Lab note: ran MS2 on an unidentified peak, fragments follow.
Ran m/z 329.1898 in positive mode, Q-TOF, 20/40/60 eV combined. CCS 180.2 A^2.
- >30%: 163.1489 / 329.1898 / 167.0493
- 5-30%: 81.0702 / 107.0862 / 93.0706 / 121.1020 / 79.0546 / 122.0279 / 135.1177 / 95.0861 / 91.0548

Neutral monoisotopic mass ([M+H]+): 329.1898 - 1.0073 = 328.1825 Da
Of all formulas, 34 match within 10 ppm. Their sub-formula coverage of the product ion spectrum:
C14H22F2N6O +0.6 ppm, 100%
C16H28N2O3S +1.4 ppm, 100%
C16H26ClFN4 -1.5 ppm, 100%
C17H21FN6 +4.1 ppm, 100%
C14H25FN6S -6.2 ppm, 100%
Fragment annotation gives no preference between C16H28N2O3S and C17H21FN6; C16H28N2O3S is the formula (+1.4 ppm, RDBE 4).
Product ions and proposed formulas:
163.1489 C12H19+, loss of C4H10N2O3S
135.1177 C10H15+, loss of C6H14N2O3S
122.0279 C3H8NO2S+, loss of C13H21NO
121.1020 C9H13+, loss of C7H16N2O3S
107.0862 C8H11+, loss of C8H18N2O3S
95.0861 C7H11+, loss of C9H18N2O3S
93.0706 C7H9+, loss of C9H20N2O3S
81.0702 C6H9+, loss of C10H20N2O3S
79.0546 C6H7+, loss of C10H22N2O3S
Which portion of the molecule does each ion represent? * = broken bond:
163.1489 *C(C)C12CC3CC(CC(C3)C1)C2
135.1177 *C12CC3CC(CC(C3)C1)C2
122.0279 *C(C)NS(C)(=O)=O
Correct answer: CC(NS(C)(=O)=O)C(=O)NC(C)C12CC3CC(CC(C3)C1)C2 with formula C16H28N2O3S
